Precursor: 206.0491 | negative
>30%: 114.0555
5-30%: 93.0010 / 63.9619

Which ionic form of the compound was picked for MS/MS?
[M-H]-
Neutral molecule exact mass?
207.0565
Elemental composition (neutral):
C7H13NO4S
Q: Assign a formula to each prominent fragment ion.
114.0555 C5H8NO2-, 93.0010 C2H5O2S-, 63.9619 O2S-
Exam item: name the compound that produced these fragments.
N-(ethylsulfonyl)-DL-proline
Molecular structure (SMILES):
CCS(=O)(=O)N1CCCC1C(=O)O
Instrument:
Orbitrap ID-X
Energy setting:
NCE 30
